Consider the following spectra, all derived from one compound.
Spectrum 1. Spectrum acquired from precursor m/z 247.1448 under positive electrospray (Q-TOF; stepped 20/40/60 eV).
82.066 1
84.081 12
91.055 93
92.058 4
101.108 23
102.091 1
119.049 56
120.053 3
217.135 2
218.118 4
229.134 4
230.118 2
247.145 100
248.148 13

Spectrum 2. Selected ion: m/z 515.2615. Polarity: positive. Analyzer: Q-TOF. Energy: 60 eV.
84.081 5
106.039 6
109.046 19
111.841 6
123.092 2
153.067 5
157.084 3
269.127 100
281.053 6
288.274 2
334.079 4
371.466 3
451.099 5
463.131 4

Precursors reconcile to 246.1375 from 247.1448 as [M+H]+; 246.1361 from 515.2615 as [2M+Na]+.
Formula: C14H18N2O2
Fragments: from the [M+H]+ precursor, 218.118 C13H16NO2+; 119.049 C8H7O+; 101.108 C5H13N2+; 91.055 C7H7+; 84.081 C5H10N+
Smiles: c12ccccc1C(C(=O)N1CCC(CN)C1)CO2
Name: 1-[1-(2,3-dihydro-1-benzofuran-3-carbonyl)pyrrolidin-3-yl]methanamine
